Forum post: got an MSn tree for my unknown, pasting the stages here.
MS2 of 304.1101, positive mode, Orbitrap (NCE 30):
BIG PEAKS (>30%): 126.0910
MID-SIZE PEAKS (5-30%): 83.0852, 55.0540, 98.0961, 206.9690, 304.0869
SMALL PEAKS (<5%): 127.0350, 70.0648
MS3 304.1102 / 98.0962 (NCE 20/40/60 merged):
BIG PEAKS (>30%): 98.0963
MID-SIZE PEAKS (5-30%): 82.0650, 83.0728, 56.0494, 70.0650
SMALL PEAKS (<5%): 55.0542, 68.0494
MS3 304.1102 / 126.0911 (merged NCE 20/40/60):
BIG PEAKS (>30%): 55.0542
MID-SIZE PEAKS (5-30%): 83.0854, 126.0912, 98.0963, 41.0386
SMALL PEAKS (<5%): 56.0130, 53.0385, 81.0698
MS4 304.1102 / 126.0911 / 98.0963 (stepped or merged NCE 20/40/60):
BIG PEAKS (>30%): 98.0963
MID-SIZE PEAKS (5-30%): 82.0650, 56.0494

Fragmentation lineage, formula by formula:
C17H19ClNO2+, minus C11H7ClO2 gives C6H12N+
C17H19ClNO2+, minus C10H7ClO gives C7H12NO+, minus CO gives C6H12N+
Question: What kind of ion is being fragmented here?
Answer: [M+H]+
Question: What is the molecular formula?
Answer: C17H18ClNO2
Question: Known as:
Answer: 1-chloro-2-naphthyl 1-azepanecarboxylate
Question: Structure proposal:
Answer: O=C(Oc1ccc2ccccc2c1Cl)N1CCCCCC1
